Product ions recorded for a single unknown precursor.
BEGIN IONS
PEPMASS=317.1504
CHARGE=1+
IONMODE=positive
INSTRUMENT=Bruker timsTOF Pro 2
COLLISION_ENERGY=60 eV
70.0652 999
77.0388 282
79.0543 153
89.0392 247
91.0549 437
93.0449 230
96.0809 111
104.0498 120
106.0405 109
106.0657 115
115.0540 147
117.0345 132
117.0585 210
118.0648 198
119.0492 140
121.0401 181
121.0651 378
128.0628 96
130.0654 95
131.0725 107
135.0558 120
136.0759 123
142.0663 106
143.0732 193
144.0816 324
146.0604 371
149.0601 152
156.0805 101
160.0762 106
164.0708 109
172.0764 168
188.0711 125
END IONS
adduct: [M+H]+
formula: C17H20N2O4
groups: ester, amide, lactam, methoxy, benzene ring
smiles: C1(=O)CC(C(=O)Nc2cc(C(=O)OC)ccc2C)CN1C1CC1
